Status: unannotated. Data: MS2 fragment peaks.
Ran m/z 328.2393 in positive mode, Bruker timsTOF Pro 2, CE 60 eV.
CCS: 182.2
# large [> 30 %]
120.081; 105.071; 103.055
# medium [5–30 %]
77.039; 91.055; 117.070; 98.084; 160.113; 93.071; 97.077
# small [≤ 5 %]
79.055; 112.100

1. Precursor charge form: [M+H]+
2. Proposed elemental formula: C20H29N3O
3. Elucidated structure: CN1CCN(CC(NC(=O)CC2C=CCC2)c2ccccc2)CC1
4. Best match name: 2-(cyclopent-2-en-1-yl)-N-[2-(4-methylpiperazin-1-yl)-1-phenylethyl]acetamide
